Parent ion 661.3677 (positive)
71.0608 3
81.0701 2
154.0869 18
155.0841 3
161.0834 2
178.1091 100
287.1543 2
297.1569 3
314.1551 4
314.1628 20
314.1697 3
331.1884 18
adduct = [2M+H]+
formula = C16H22N6O2
name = rac-(2R,4S)-N-{1,1'-dimethyl-1H,1'H-[3,4'-bipyrazol]-4-yl}-2-ethyl-6-oxopiperidine-4-carboxamide
smiles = C1C(=O)NC(CC)CC1C(=O)Nc1cn(C)nc1-c1cnn(C)c1
instrument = Bruker timsTOF Pro 2
collision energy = 60 eV
ccs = 246.9
